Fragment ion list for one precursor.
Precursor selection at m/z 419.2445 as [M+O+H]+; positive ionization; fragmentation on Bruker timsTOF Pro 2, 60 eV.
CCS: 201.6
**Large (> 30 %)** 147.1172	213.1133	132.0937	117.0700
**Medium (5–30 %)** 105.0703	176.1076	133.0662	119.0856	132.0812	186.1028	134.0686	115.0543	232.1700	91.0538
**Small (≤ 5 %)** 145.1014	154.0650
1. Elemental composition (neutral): C25H30N4O
2. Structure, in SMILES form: CC(C)(C)c1ccc(CCC(=O)N2CCn3c(Cc4ccccc4)nnc3C2)cc1
